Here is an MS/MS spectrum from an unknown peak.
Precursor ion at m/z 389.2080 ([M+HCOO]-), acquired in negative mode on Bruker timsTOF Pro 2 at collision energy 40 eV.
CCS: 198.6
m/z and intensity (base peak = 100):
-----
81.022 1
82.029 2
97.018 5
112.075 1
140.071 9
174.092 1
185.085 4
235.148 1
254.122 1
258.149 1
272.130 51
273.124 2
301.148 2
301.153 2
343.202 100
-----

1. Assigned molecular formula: C20H28N2O3
2. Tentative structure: COc1ccc(C2(NC(=O)C3CC(=O)N(C(C)C)C3)CCCC2)cc1
